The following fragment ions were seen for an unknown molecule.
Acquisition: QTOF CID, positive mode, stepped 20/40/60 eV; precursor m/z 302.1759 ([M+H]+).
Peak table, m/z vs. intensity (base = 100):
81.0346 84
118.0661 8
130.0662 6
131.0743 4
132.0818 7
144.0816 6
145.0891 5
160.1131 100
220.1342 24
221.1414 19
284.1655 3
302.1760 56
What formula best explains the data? C18H23NO3. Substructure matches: alcohol; aniline nitrogen; benzene ring; furan. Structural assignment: OC(COCc1ccco1)CN1CCCCc2ccccc21.
